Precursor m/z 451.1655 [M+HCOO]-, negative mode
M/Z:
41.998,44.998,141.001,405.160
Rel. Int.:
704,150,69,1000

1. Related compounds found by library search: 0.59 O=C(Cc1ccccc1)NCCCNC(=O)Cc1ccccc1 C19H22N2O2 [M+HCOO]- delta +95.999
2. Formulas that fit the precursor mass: C19H26N4O4S (-0.4 ppm), C22H22F4N2O (+1.2 ppm), C19H32ClFN2S2 (-1.6 ppm), C19H23F5N2O2 (-1.7 ppm); 75 CHNOPSFCl formulas within 5 ppm
3. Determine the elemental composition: C19H26N4O4S
4. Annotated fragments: 405.160 C19H25N4O4S-, 41.998 CNO-
5. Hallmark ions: 41.998 = cyanate
6. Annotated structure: CC1CCN(CCNC(=O)c2nc(CCS(=O)(=O)c3ccccc3)no2)CC1
7. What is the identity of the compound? 3-[2-(BENZENESULFONYL)ETHYL]-N-[2-(4-METHYLPIPERIDIN-1-YL)ETHYL]-1,2,4-OXADIAZOLE-5-CARBOXAMIDE
8. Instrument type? Orbitrap ID-X
9. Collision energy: NCE 15
